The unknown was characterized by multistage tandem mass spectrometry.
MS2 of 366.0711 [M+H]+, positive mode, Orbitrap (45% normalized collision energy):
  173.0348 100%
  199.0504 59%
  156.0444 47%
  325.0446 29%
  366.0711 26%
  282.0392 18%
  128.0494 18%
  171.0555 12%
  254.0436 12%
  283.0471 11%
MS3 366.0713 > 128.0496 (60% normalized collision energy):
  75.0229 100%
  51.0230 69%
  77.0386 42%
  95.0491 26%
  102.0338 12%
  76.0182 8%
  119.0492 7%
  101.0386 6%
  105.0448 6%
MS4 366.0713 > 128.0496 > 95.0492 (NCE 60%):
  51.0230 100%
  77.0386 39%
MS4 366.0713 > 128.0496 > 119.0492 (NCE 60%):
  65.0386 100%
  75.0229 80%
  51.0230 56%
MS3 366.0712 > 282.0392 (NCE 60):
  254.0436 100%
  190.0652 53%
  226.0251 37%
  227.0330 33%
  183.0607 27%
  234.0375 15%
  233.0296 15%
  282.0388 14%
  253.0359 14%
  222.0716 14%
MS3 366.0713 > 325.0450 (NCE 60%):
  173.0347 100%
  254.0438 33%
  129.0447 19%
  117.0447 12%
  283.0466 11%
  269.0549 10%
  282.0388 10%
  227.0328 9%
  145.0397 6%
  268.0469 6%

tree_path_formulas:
C19H13FN3O2S+ -(C2H3N)-> C17H10FN2O2S+
Question: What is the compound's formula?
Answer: C19H12FN3O2S
Question: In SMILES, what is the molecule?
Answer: c12cccc(F)c1cc(C1=NN=C(C)Cc3cc4[nH]c(=O)oc4cc31)s2
Question: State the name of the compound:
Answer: Afizagabar
